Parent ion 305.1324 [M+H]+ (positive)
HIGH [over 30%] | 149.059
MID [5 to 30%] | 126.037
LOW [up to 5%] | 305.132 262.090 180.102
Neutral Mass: 304.1245
Formula: C16H20N2O2S
Rdbe: 8
Smiles: Cc1nc(C)c(CN(C)Cc2ccc3c(c2)OCCO3)s1
Instrument: Orbitrap ID-X
Collision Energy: NCE 20%
